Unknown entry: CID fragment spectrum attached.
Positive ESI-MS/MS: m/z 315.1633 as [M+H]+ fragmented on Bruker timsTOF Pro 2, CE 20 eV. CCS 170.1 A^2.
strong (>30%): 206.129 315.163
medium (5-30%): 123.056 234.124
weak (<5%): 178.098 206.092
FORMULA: C14H20F2N4O2
NAME: (2S)-N-(2,2-difluoroethyl)-1-(1-ethyl-1H-pyrazole-5-carbonyl)piperidine-2-carboxamide
SMILES: CCn1nccc1C(=O)N1CCCCC1C(=O)NCC(F)F
